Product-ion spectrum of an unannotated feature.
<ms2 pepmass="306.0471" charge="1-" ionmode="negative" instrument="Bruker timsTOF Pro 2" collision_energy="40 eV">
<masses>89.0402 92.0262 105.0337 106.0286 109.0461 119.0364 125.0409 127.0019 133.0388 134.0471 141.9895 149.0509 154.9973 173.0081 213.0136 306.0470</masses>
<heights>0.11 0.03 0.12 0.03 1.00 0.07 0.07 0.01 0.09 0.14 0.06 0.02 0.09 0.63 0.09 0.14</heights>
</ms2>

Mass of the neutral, [M-H]- basis: 306.0471 + 1.0073 = 307.0544 Da
Taking C12H10FN5O2S from the 61 candidates at 10 ppm (+1.5 ppm error, RDBE 10).
Interpretation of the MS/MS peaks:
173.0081 C7H6FO2S-, loss of C5H3N5
154.9973 C7H4FOS-, loss of C5H5N5O
134.0471 C5H4N5-, loss of C7H5FO2S
119.0364 C5H3N4-, loss of C7H6FNO2S
109.0461 C7H6F-, loss of C5H3N5O2S
89.0402 C7H5-, loss of C5H4FN5O2S
Fragments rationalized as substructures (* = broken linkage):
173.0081 *S(=O)(=O)c1cccc(F)c1C
134.0471 *Nc1nc2ncccn2n1
119.0364 *c1nc2ncccn2n1
109.0461 *c1cccc(F)c1C
Verdict: n1cccn2nc(NS(=O)(=O)c3cccc(F)c3C)nc12 (formula C12H10FN5O2S).
